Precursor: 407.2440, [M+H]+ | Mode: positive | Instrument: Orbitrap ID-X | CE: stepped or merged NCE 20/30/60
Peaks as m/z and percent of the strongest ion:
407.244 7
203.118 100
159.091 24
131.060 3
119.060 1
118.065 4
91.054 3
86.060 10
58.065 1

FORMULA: C24H30N4O2
SMILES: Cc1ccc(N=C(C(=Nc2ccc(C)cc2)N2CCOCC2)N2CCOCC2)cc1
